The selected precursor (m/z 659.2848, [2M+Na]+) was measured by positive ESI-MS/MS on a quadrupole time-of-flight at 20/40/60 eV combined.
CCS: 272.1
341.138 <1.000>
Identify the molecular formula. C19H18N4O
